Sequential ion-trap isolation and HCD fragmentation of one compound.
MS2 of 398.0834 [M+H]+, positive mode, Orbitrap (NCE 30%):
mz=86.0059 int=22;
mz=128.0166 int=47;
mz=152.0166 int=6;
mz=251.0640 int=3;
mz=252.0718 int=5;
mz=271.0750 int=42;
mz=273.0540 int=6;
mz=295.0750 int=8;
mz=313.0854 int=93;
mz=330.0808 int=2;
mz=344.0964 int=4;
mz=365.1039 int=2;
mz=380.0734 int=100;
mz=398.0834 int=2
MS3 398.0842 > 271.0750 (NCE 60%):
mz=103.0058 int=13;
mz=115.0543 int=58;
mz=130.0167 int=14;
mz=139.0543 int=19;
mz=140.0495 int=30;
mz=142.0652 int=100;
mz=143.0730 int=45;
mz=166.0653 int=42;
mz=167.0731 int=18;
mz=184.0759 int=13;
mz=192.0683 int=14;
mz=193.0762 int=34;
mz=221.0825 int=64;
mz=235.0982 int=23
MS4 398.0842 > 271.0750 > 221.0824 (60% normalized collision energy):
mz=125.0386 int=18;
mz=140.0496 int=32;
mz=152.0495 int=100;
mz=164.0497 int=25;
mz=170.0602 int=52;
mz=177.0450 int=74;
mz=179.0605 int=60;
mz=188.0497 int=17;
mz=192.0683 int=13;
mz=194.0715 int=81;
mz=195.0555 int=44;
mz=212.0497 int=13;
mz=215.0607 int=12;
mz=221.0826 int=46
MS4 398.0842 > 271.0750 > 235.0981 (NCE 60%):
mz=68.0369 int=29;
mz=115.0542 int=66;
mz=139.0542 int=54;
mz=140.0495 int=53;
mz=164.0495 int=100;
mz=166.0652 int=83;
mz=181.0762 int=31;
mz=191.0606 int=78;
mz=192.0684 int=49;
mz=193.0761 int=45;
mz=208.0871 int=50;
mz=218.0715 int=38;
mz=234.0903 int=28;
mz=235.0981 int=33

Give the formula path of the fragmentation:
C19H17ClN5OS+ -(C5H5NOS)-> C14H12ClN4+ -(CH3Cl)-> C13H9N4+
C19H17ClN5OS+ -(C5H5NOS)-> C14H12ClN4+ -(ClH)-> C14H11N4+
Based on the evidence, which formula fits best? C19H16ClN5OS. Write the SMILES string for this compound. CC(O)(C#Cc1ccc2c(c1)N(c1nc(N)ncc1Cl)CC2)c1nccs1.
